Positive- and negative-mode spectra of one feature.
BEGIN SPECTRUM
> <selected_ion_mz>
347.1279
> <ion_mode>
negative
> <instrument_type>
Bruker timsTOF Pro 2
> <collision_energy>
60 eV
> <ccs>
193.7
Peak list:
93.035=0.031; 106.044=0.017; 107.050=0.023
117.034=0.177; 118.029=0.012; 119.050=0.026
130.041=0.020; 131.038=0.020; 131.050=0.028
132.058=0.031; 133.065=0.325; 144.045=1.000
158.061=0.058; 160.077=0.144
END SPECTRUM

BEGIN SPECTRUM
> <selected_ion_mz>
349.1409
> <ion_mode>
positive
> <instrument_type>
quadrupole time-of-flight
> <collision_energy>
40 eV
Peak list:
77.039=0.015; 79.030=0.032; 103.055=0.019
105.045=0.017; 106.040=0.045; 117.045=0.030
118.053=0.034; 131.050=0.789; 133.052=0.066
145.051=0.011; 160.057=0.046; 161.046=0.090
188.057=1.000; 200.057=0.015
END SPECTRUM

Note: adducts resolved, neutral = 348.1352 from 347.1279 as [M-H]-, 348.1336 from 349.1409 as [M+H]+.
1. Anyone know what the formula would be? C18H16N6O2
2. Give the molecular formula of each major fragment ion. from the [M+H]+ precursor, 188.057 C8H6N5O+, 133.052 C6H5N4+, 131.050 C9H7O+, 79.030 C4H3N2+
3. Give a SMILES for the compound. CN(Cc1cc2ccccc2o1)C(=O)Nc1cnn(-c2ncccn2)c1
